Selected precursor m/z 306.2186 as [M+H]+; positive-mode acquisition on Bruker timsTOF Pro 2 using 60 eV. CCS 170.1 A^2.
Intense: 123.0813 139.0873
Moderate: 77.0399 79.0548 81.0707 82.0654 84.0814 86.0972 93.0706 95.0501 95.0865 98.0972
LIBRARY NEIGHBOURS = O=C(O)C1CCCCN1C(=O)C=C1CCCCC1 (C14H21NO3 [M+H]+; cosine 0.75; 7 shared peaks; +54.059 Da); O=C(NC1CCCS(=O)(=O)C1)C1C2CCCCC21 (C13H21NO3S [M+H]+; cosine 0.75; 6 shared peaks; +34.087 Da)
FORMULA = C17H27N3O2
PRECURSOR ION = C17H28N3O2+
FRAGMENTS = 139.0873 C7H11N2O+; 123.0813 C8H11O+; 98.0972 C6H12N+; 95.0865 C7H11+; 95.0501 C6H7O+; 86.0972 C5H12N+; 84.0814 C5H10N+; 81.0707 C6H9+
GROUPS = tertiary amine; urea; furan
SMILES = Cc1oc(C)cc1C(C)NC(=O)N1CCCN(C2CC2)CC1
